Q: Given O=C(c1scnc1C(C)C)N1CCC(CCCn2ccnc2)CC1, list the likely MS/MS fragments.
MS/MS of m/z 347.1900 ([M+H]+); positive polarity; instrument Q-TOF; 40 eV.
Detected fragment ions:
#m/e,abundance [%]
347.1898,6
156.0287,5
154.0329,100
136.0221,5
127.0212,3
126.0377,10
99.0264,5
69.0448,8
Ion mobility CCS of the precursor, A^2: 180.0
